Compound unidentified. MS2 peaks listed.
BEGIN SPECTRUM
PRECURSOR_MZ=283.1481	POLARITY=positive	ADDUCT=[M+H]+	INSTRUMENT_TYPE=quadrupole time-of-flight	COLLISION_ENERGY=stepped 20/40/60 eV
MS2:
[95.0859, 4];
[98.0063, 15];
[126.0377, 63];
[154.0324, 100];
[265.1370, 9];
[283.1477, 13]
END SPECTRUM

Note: [M+H]+ assumed; M = 283.1481 - 1.0073 = 282.1408 Da.
Note: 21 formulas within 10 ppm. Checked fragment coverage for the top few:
C14H22N2O2S +2.2 ppm, 100%
C9H23ClN6S +5.2 ppm, 54%
C16H23ClO2 +7.7 ppm, 7%
C7H19FN8OS +7.7 ppm, 48%
C15H23O3P +8.3 ppm, 7%
Fragment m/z 265.1370 (C14H21N2OS+) is derivable from C14H22N2O2S only; C9H23ClN6S lacks the atoms for it.
Note: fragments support C14H22N2O2S best. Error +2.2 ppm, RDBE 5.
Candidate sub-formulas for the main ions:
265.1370 C14H21N2OS+, loss of water (H2O)
154.0324 C7H8NOS+, loss of C7H15NO
126.0377 C6H8NS+, loss of C8H15NO2
98.0063 C4H4NS+, loss of C10H19NO2
95.0859 C7H11+, loss of C7H12N2O2S
Candidate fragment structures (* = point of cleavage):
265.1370 *C1CCCCC1CNC(=O)CCCc1nccs1
154.0324 *C(=O)CCCc1nccs1
126.0377 *CCCc1nccs1
98.0063 *Cc1nccs1
The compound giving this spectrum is N-[(2-hydroxycyclohexyl)methyl]-4-(1,3-thiazol-2-yl)butanamide, C14H22N2O2S, SMILES O=C(CCCc1nccs1)NCC1CCCCC1O.
